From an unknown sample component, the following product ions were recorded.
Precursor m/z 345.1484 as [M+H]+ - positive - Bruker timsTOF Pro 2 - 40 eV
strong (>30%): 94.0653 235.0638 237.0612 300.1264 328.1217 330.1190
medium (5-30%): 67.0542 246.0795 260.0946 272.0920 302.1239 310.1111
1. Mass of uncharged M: 344.1404
2. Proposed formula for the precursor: C18H22ClN4O+
3. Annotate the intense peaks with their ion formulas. 328.1217 C18H19ClN3O+; 300.1264 C17H19ClN3+; 94.0653 C6H8N+
4. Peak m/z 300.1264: C17H19ClN3+
5. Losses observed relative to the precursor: H3N (ammonia) to 328.1217; CH3NO (formamide (or NH3 + CO)) to 300.1264
6. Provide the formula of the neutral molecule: C18H21ClN4O
7. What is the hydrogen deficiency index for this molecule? 10
8. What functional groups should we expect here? amide, aniline nitrogen, benzene ring, piperidine, aryl chloride
9. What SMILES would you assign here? Cc1c(-c2ccc(Cl)cc2)nnc(N2CCCC(C(N)=O)C2)c1C
